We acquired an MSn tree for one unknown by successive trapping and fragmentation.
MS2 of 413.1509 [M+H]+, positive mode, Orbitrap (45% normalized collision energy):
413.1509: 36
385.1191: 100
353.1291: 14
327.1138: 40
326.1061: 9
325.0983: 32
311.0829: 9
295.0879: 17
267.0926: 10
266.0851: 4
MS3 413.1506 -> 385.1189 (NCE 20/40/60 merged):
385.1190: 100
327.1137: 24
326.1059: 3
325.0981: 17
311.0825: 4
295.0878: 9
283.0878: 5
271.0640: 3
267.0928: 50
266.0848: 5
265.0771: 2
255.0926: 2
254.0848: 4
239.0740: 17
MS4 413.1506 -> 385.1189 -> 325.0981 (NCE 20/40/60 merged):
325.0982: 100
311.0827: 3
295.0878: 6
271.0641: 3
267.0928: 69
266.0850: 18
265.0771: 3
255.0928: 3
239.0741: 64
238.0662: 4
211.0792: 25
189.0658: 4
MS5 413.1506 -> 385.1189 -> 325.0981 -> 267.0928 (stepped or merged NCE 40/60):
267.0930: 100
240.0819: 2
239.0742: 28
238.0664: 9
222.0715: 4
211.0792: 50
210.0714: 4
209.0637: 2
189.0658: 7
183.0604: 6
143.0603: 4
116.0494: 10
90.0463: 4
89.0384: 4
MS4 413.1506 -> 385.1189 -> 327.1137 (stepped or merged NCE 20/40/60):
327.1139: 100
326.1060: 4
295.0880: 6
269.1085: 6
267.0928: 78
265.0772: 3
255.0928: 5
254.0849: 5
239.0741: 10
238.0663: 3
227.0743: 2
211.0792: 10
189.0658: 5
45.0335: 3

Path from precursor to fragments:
C22H22FN2O5+ -(C2H4)-> C20H18FN2O5+ -(C2H4O2)-> C18H14FN2O3+ -(C2H2O2)-> C16H12FN2O+
C22H22FN2O5+ -(C2H4)-> C20H18FN2O5+ -(C2H2O2)-> C18H16FN2O3+
Elemental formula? C22H21FN2O5. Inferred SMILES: CCOC(=O)COc1cc(-c2ccc(F)cc2)nc2ccc(NC(=O)COC)cc12. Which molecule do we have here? ETHYL 2-{[2-(4-FLUOROPHENYL)-6-(2-METHOXYACETAMIDO)QUINOLIN-4-YL]OXY}ACETATE.
